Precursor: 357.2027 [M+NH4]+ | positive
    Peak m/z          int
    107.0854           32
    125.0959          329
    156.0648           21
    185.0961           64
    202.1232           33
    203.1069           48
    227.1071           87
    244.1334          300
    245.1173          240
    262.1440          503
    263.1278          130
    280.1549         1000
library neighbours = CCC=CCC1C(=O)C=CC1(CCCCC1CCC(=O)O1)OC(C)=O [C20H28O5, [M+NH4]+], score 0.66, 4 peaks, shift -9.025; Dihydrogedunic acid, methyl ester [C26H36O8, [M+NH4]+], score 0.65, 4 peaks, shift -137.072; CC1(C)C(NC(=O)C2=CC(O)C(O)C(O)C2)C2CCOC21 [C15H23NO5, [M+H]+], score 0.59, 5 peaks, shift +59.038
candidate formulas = C15H25ClF3N3 (-0.1 ppm), C10H22F5N5O2 (-1.4 ppm), C17H25NO6 (+2.0 ppm), C12H26ClN5O4 (+4.5 ppm); 17 CHNOPSFCl formulas within 5 ppm
formula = C17H25NO6
fragments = 280.1549 C15H22NO4+, 263.1278 C15H19O4+, 262.1440 C15H20NO3+, 245.1173 C15H17O3+, 244.1334 C15H18NO2+, 203.1069 C13H15O2+, 125.0959 C8H13O+, 107.0854 C8H11+
class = Piperidinones
np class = Alkaloids > Lysine alkaloids
smiles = CC(=O)OC1(C)CC(C)C(=O)C(C(O)CC2CC(=O)NC(=O)C2)C1
name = Acetoxycycloheximide
instrument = Orbitrap ID-X
collision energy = 20% (normalized)
